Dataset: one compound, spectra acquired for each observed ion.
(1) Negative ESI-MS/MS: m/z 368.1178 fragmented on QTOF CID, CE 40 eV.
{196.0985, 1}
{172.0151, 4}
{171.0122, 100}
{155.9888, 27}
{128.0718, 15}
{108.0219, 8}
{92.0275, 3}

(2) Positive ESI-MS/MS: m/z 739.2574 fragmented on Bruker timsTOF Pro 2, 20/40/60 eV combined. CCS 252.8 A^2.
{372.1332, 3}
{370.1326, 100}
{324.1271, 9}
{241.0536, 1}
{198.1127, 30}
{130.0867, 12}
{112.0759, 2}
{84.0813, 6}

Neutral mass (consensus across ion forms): 369.1251 from 368.1178 as [M-H]-, 369.1251 from 739.2574 as [2M+H]+
Q: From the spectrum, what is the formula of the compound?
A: C17H23NO6S
Q: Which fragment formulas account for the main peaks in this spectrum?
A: from the [2M+H]+ precursor, 370.1326 C17H24NO6S+, 324.1271 C16H22NO4S+, 198.1127 C10H16NO3+, 130.0867 C6H12NO2+, 84.0813 C5H10N+
Q: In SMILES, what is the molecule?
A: c1(OCCCC(=O)N2CCC(C)(C(=O)O)C2)ccc(S(C)(=O)=O)cc1
Q: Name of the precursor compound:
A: 1-[4-(4-methanesulfonylphenoxy)butanoyl]-3-methylpyrrolidine-3-carboxylic acid
